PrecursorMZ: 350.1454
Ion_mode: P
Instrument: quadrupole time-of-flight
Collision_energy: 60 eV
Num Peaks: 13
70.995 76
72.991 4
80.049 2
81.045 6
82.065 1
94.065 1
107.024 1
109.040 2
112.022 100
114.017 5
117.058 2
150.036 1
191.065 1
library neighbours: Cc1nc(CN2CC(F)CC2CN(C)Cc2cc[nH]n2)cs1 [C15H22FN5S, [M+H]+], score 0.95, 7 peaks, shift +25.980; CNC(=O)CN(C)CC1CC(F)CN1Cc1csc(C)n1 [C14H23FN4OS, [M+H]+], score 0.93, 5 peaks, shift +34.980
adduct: [M+H]+
formula: C16H20FN5OS
smiles: Cc1nc(CN2CC(F)CC2CN(C)C(=O)c2ccnnc2)cs1
